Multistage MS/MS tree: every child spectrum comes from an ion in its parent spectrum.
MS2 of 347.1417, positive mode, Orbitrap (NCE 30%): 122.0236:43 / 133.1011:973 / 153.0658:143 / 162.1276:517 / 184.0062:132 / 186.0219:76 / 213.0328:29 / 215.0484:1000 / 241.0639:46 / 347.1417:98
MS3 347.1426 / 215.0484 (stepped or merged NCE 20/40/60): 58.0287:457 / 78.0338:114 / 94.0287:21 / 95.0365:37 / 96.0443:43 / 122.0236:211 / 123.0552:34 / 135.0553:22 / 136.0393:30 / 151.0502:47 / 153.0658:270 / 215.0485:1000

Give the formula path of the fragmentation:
C18H23N2O3S+, minus C10H12 gives C8H11N2O3S+
Which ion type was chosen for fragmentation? [M+H]+. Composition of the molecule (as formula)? C18H22N2O3S. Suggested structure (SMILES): Cc1ccc(C)c(C(C)N(C)C(=O)c2ccc(S(C)(=O)=O)nc2)c1.
